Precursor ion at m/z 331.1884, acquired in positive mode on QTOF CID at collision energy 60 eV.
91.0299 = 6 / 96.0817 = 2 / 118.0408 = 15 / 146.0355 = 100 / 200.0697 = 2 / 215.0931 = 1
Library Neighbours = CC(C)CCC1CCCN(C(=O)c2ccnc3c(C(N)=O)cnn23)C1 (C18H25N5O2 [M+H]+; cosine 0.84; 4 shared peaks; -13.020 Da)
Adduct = [M+H]+
Candidate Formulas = C18H25F3O2 (+1.4 ppm), C16H22N6O2 (+2.1 ppm), C16H30N2OS2 (+3.5 ppm), C13H28F2N2O3S (+6.8 ppm); 37 CHNOPSFCl formulas within 10 ppm
Formula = C16H22N6O2
Fragments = 146.0355 C7H4N3O+; 118.0408 C6H4N3+
Rdbe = 9
Smiles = N1(CC(=O)N(C)C)CCC(NC(=O)c2cnn3ccncc23)CC1
